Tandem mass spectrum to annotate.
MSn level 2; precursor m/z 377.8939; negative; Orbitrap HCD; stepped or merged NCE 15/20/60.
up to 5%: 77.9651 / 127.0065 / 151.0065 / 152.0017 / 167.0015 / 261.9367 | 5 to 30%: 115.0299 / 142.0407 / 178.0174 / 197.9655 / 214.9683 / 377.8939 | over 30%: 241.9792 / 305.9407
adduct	[M-H]-
neutral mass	378.9022
formula	C8H8Cl3N3O4S2
groups	aniline nitrogen; sulfonamide; benzene ring; aryl chloride
smiles	NS(=O)(=O)c1cc2c(cc1Cl)NC(C(Cl)Cl)NS2(=O)=O
name	6-Chloro-3-(dichloromethyl)-3,4-dihydro-2H-1,2,4-benzothiadiazine-7-sulfonamide 1,1-dioxide
